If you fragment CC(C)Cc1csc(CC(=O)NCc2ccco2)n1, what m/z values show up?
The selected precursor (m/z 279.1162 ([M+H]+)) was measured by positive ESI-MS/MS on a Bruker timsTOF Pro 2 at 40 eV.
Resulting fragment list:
- FAINT (<5%): 99.0138	112.0219	182.0642
- MODERATE (5-30%): 154.0687
- INTENSE (>30%): 81.0337
Ion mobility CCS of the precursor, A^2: 168.8
